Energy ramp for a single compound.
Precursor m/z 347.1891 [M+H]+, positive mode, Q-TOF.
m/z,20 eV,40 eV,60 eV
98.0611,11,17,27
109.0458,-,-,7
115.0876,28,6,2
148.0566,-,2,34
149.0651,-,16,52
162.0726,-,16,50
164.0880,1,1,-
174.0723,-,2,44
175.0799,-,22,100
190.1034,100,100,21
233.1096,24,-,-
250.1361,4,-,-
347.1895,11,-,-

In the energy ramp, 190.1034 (C12H13FN+) starts as the base peak and 175.0799 (C11H10FN+) ends as it.
1. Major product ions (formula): 233.1096 C13H14FN2O+, 190.1034 C12H13FN+, 175.0799 C11H10FN+, 174.0723 C11H9FN+, 162.0726 C10H9FN+, 149.0651 C9H8FN+, 148.0566 C9H7FN+, 115.0876 C5H11N2O+
2. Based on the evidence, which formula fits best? C18H23FN4O2
3. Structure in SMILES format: c12ccc(F)cc1c(CC(C)NC(=O)NC1CC(=O)N(C)C1)cn2C
